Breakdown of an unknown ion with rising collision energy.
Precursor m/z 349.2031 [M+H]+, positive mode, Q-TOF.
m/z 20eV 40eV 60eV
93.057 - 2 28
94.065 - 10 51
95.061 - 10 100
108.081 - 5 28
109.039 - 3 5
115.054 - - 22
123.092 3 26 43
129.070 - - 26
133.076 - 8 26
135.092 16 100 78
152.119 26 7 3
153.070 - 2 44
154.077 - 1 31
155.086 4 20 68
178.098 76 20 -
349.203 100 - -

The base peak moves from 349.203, C21H25N4O+, at the lowest energy to 95.061, C5H7N2+, at the highest.
Deduce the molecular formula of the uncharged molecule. C21H24N4O
Structural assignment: Cn1cc(C2CCN(C(=O)NCCc3ccc4ccccc4c3)C2)cn1
